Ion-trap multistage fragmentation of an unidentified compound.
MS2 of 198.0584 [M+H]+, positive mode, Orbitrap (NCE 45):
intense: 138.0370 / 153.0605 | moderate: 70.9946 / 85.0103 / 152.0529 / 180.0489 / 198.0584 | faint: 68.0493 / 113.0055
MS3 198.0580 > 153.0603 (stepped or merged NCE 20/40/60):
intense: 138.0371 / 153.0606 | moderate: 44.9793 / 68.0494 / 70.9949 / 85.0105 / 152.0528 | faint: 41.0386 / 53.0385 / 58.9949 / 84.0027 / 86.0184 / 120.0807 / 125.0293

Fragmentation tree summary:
C9H12NO2S+ -(CHO2)-> C8H11NS+
Predicted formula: C9H11NO2S
Deduced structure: Cc1nc(C2CC2)sc1CC(=O)O
